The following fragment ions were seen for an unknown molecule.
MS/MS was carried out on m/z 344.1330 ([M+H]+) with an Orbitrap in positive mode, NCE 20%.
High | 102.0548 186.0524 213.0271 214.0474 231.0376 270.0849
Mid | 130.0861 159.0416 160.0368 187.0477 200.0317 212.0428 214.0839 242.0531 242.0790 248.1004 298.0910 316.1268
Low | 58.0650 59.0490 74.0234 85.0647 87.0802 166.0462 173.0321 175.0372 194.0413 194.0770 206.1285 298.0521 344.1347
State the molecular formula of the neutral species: C14H16F3N5O2
Structure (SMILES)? c1(-n2nnc(C(=O)NCCCOCC)n2)ccc(C(F)(F)F)cc1
